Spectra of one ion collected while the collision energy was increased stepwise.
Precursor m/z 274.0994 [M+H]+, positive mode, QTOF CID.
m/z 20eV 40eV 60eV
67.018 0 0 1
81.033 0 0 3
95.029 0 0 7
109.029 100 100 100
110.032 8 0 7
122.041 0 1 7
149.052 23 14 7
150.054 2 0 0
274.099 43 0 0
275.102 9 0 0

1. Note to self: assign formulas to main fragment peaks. 149.052 C8H6FN2+, 109.029 C6H5O2+
2. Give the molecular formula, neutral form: C14H12FN3O2
3. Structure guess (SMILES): Cc1occc1C(=O)NCc1nc2cc(F)ccc2[nH]1
